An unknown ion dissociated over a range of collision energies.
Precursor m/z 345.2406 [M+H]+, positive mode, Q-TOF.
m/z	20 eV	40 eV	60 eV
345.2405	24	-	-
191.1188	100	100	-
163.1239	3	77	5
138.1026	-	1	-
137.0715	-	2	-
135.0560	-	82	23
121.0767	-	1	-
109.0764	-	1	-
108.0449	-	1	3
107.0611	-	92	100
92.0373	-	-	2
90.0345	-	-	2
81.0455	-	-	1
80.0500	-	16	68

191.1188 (C11H15N2O+) rules the low-energy spectrum, and 107.0611 (C6H7N2+) rules the high-energy one.
FRAGMENTS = 191.1188 C11H15N2O+; 163.1239 C10H15N2+; 135.0560 C7H7N2O+; 107.0611 C6H7N2+
FORMULA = C18H28N6O
SMILES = CC(C)Cn1ncc(C(=O)NCc2n[nH]c(C(C)(C)C)n2)c1C1CC1
NAME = N-[(5-tert-butyl-1H-1,2,4-triazol-3-yl)methyl]-5-cyclopropyl-1-(2-methylpropyl)-1H-pyrazole-4-carboxamide
